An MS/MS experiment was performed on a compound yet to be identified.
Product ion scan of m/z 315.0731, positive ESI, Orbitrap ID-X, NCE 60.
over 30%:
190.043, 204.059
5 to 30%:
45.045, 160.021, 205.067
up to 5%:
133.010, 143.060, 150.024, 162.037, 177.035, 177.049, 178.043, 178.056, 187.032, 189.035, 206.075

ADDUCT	[M+H]+
FORMULA	C15H14N4S2
RDBE	11
SMILES	C(=NNc1ncnc2sc3c(c12)CCCC3)c1cccs1
